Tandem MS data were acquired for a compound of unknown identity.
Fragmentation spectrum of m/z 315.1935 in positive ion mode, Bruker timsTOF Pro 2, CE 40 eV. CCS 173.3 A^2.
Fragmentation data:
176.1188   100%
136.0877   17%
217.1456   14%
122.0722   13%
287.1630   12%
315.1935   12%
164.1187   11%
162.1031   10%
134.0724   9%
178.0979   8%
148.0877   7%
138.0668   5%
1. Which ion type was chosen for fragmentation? [M+H]+
2. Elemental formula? C16H22N6O
3. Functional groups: aniline nitrogen; piperidine; pyrimidine
4. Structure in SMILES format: CCOc1cc(N2CCCC(c3nncn3C3CC3)C2)ncn1
